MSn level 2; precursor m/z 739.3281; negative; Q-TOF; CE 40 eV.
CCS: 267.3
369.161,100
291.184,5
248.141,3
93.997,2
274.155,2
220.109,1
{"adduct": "[2M-H]-", "formula": "C16H26N4O4S", "precursor_ion": "C32H51N8O8S2-", "groups": "amide, sulfonamide, piperazine, pyrazole", "smiles": "CC1Cc2c(C(=O)N3CCN(S(C)(=O)=O)C(C)(C)C3)n[nH]c2C(C)O1"}
